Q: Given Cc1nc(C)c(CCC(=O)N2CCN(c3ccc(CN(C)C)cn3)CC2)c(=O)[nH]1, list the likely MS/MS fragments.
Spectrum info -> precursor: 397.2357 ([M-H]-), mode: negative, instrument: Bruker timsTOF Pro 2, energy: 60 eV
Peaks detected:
ProductMz	RA	Annotation
107.0615	3	C6H7N2-
135.0565	30	C7H7N2O-
149.0717	100	C8H9N2O-
162.0441	59
175.0515	3	C9H7N2O2-
177.0679	33	C9H9N2O2-
